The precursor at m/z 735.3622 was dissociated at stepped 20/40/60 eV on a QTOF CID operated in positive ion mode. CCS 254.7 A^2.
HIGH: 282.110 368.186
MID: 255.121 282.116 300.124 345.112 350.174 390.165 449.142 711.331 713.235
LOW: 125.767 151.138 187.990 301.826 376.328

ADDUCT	[2M+H]+
NEUTRAL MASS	367.1784
PRECURSOR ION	C44H51N2O8+
FORMULA	C22H25NO4
GROUPS	carboxylic acid; amide; benzene ring
SMILES	C1CCCC1OC(C(=O)NCCc1cccc(C(=O)O)c1)c1ccccc1
